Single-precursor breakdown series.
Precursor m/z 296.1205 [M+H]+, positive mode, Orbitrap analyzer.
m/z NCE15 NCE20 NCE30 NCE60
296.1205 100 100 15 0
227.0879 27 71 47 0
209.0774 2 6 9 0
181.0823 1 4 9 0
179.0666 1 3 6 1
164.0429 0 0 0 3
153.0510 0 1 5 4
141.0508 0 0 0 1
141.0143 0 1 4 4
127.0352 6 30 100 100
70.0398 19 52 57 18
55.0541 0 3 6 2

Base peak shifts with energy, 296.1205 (C14H16F2N3O2+) first, then 127.0352 (C7H5F2+) at the top of the ramp.
fragments	227.0879 C12H13F2O2+, 127.0352 C7H5F2+, 70.0398 C2H4N3+
formula	C14H15F2N3O2
smiles	OCC1COC(Cn2cncn2)(c2ccc(F)cc2F)C1
